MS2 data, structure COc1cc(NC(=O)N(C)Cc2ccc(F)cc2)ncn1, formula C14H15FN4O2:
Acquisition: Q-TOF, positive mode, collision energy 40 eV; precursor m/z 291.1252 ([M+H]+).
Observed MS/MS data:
**abundant (above 30% of base peak)** 109.0455
**less abundant (5-30%)** 83.0294	111.0196	152.0460
